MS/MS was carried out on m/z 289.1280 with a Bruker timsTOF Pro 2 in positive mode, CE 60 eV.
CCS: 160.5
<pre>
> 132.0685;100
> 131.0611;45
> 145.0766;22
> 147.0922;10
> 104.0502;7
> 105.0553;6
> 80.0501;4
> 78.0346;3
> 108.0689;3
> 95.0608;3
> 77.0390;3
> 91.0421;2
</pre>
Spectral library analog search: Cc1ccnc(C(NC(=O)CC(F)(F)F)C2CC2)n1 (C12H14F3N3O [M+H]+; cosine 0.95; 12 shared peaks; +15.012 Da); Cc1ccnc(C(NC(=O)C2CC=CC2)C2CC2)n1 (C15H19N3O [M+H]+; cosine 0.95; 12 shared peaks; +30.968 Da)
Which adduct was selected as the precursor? [M+H]+
Formulas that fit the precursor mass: C7H21FN6OS2 (+1.7 ppm), C12H15F3N4O (+3.2 ppm), C11H17FN4O4 (-9.2 ppm); 31 CHNOPSFCl formulas within 10 ppm
Formula: C12H15F3N4O
Elemental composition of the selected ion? C12H16F3N4O+
Write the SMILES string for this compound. Cc1ccnc(C(NC(=O)NCC(F)(F)F)C2CC2)n1
